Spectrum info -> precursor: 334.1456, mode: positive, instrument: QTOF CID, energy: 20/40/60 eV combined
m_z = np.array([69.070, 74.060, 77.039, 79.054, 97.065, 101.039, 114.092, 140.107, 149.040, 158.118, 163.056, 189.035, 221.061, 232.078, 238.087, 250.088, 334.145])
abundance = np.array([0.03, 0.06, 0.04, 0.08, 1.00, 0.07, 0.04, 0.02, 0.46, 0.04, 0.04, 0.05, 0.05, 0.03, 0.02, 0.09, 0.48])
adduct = [M+H]+
neutral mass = 333.1376
formula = C18H20FNO4
precursor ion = C18H21FNO4+
diagnostic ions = 77.039 = phenyl
smiles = O=C(Cc1coc2cc(F)ccc12)N1CCOC2(CCCOC2)C1
